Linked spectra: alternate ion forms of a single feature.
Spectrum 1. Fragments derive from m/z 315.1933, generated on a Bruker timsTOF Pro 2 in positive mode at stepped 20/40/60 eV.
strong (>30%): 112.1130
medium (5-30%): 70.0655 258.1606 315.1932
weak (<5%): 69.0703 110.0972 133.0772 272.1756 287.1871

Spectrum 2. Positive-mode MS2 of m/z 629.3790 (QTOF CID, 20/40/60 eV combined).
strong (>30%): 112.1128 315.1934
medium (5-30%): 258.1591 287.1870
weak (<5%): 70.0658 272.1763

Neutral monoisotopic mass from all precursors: 314.1860 from 315.1933 as [M+H]+; 314.1859 from 629.3790 as [2M+H]+.
formula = C16H22N6O
fragments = from the [2M+H]+ precursor, 315.1934 C16H23N6O+, 112.1128 C7H14N+
smiles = CC1CCN(CC(=O)Nc2cccc(-c3nnnn3C)c2)CC1
